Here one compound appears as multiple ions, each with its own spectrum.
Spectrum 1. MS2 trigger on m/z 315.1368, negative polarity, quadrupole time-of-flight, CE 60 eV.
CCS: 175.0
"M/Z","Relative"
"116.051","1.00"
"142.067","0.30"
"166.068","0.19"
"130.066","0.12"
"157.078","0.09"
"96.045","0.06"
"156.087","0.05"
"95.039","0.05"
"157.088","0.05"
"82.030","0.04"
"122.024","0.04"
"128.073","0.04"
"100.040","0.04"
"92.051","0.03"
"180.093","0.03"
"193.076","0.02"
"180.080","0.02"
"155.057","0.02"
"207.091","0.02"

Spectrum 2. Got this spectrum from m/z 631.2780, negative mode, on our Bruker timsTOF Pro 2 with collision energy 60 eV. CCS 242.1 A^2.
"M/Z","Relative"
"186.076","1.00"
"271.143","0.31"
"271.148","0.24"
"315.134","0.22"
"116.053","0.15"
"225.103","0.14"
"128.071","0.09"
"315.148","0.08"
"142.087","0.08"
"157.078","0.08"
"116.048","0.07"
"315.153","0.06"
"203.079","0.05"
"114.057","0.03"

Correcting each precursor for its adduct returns 316.1441 from 315.1368 as [M-H]-, 316.1426 from 631.2780 as [2M-H]-.
1. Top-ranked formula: C17H20N2O4
2. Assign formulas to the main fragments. from the [M-H]- precursor, 157.078 C10H9N2-, 142.067 C10H8N-, 130.066 C9H8N-, 116.051 C8H6N-, 96.045 C5H6NO-
3. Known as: 2-[(2-ethoxycyclopropyl)formamido]-3-(1H-indol-3-yl)propanoic acid
4. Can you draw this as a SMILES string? CCOC1CC1C(=O)NC(Cc1c[nH]c2ccccc12)C(=O)O
